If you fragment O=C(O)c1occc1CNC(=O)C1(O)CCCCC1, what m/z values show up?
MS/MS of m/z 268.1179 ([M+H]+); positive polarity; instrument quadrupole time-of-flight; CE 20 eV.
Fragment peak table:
79.055=0.02 "C6H7+"
81.071=0.24 "C6H9+"
99.081=0.05 "C6H11O+"
109.066=0.39 "C7H9O+"
124.040=0.09 "C6H6NO2+"
125.024=0.81 "C6H5O3+"
142.051=1.00 "C6H8NO3+"
168.030=0.16 "C7H6NO4+"
206.118=0.05 "C12H16NO2+"
222.113=0.02 "C12H16NO3+"
250.108=0.49 "C13H16NO4+"
268.119=0.06 "C13H18NO5+"
CCS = 158.8
